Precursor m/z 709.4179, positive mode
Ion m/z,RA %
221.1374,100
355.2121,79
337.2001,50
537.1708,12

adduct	[2M+H]+
formula	C20H26N4O2
fragments	355.2121 C20H27N4O2+
instrument	Bruker timsTOF Pro 2
collision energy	60 eV
ccs	242.7
